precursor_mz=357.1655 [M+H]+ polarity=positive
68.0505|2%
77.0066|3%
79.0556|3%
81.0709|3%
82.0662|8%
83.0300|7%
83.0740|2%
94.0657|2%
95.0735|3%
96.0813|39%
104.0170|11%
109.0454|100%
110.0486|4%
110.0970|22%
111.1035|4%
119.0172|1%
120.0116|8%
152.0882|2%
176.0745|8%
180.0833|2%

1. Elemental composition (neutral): C17H25FN2O3S
2. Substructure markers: 109.0454 = fluorobenzyl
3. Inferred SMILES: N1(CC(=O)N(CC)Cc2cccc(F)c2)CCS(=O)(=O)CC1(C)C
4. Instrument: Bruker timsTOF Pro 2
5. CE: 60 eV
6. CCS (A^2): 182.0
